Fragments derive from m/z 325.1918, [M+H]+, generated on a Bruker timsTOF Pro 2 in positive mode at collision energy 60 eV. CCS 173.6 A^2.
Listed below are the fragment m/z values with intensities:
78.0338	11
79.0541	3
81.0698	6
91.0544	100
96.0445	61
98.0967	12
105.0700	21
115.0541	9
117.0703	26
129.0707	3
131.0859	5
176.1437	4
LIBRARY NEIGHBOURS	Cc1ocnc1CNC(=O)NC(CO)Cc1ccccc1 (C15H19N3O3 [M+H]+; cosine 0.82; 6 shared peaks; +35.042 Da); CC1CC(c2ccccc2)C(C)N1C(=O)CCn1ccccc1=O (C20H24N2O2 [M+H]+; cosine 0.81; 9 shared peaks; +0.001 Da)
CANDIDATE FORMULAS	C14H30Cl2N4 (-0.7 ppm), C20H24N2O2 (+2.3 ppm), C14H29ClN2O4 (+9.1 ppm), C17H25F5 (-9.6 ppm); 27 CHNOPSFCl formulas within 10 ppm
FORMULA	C20H24N2O2
PRECURSOR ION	C20H25N2O2+
FRAGMENTS	117.0703 C9H9+, 115.0541 C9H7+, 105.0700 C8H9+, 98.0967 C6H12N+, 96.0445 C5H6NO+, 91.0544 C7H7+, 81.0698 C6H9+, 78.0338 C5H4N+
SMILES	CC1(c2ccccc2)CCCN(C(=O)CCn2ccccc2=O)C1
